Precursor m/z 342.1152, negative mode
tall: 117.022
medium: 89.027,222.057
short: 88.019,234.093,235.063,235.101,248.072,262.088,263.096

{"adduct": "[M-H]-", "neutral_mass": "343.1220", "candidate_formulas": "C19H18FNO4 (+1.4 ppm), C16H19F2NO5 (-1.9 ppm), C14H27ClFNOS2 (+5.3 ppm); 66 CHNOPSFCl formulas within 10 ppm", "formula": "C19H18FNO4", "fragments": "262.088 C17H12NO2-; 222.057 C11H9FNO3-; 117.022 C7H3NO-", "smiles": "COc1ccc(C(NC(=O)c2ccc(C(=O)O)cc2F)C2CC2)cc1", "instrument": "Bruker timsTOF Pro 2", "collision_energy": "40 eV", "ccs": "196.3"}
